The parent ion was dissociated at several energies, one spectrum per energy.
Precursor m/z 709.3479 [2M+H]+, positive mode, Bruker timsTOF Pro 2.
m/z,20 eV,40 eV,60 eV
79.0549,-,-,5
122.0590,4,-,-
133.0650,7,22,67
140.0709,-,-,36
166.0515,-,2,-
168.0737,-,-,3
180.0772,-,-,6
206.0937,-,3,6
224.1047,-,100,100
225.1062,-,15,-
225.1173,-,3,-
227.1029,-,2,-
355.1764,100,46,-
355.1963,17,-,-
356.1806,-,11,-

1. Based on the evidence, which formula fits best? C19H22N4O3
2. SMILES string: Cc1ccc(C)c(C(=O)N2CC(N3CC(c4nc(C)no4)CC3=O)C2)c1
